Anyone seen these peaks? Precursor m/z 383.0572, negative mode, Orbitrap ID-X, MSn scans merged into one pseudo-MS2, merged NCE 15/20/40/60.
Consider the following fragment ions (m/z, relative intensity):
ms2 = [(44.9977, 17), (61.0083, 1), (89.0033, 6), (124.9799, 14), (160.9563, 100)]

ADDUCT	[M+HCOO]-
CANDIDATE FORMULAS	C16H16Cl2N2O2 (+0.3 ppm), C17H13F3O2S (+0.5 ppm), C11H19Cl2F3N2S (-2.4 ppm), C10H20ClFO7S (-3.6 ppm), C11H16Cl2F4N2O (+4.2 ppm); 62 CHNOPSFCl formulas within 5 ppm
FORMULA	C16H16Cl2N2O2
GROUPS	amide; benzene ring; pyridine; aryl chloride
SMILES	O=C(CCCOc1ccc(Cl)cc1Cl)NCc1ccncc1
NAME	4-(2,4-dichlorophenoxy)-N-(pyridin-4-ylmethyl)butanamide
